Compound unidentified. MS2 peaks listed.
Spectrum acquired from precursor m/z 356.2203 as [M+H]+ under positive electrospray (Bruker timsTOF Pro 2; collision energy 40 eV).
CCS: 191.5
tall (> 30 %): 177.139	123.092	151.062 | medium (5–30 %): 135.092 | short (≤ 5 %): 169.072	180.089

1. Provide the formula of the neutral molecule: C18H25N7O
2. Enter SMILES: CC1(C)CN(C(=O)c2nc3n(n2)CCCN3)C1c1nccn1CC1CC1
